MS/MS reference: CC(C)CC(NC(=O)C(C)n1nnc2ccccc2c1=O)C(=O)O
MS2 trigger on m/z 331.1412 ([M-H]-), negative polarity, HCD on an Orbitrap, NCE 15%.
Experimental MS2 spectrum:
41.9979(10) "CNO-"
84.0811(6) "C5H10N-"
113.0599(7) "C6H9O2-"
120.0445(5) "C7H6NO-"
130.0862(11) "C6H12NO2-"
144.0443(11)
146.0347(6) "C7H4N3O-"
146.0600(20)
156.0653(54)
174.0547(36)
178.0495(3)
181.0968(3)
191.0811(3)
199.1072(6)
259.1432(100)
331.1389(47) "C16H19N4O4-"
